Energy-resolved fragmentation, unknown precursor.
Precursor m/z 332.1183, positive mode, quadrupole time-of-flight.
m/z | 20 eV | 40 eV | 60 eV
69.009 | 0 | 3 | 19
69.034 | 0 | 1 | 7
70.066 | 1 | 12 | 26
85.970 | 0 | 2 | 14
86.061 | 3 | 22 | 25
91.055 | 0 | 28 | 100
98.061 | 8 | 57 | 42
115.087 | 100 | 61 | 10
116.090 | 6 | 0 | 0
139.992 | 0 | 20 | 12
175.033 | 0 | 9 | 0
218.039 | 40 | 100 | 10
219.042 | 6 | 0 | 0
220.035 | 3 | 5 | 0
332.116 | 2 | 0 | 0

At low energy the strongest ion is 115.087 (C5H11N2O+), but at high energy 91.055 (C7H7+) outgrows it.
1. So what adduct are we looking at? [M+H]+
2. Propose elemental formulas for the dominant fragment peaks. 218.039 C10H8N3OS+; 139.992 C4H2N3OS+; 115.087 C5H11N2O+; 98.061 C5H8NO+; 91.055 C7H7+; 86.061 C4H8NO+; 70.066 C4H8N+; 69.009 C2HN2O+
3. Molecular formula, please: C15H17N5O2S
4. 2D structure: NC(=O)C1CCN(C(=O)Nc2nnc(Cc3ccccc3)s2)C1
